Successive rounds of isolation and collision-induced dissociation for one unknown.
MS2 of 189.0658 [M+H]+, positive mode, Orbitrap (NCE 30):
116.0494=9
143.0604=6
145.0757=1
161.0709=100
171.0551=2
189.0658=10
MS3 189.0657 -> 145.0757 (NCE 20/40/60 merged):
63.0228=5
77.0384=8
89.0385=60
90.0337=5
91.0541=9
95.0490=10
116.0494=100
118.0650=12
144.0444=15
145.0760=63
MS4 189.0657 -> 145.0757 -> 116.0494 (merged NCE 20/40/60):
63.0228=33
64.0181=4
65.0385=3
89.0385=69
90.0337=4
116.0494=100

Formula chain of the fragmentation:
C10H9N2O2+ -(CO2)-> C9H9N2+ -(CH3N)-> C8H6N+
formula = C10H8N2O2
smiles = Nc1cc(C(=O)O)nc2ccccc12
